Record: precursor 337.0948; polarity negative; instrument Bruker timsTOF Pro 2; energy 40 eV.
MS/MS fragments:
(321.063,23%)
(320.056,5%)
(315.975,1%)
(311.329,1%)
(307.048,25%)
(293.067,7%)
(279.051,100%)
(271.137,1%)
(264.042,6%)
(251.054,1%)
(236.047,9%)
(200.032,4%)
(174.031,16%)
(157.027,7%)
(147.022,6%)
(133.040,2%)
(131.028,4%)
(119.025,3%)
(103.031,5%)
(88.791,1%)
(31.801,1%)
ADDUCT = [M-H]-
FORMULA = C17H14N4O4
SMILES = COc1ccc(-c2noc(-c3cccc4[nH]c(=O)[nH]c34)n2)cc1OC
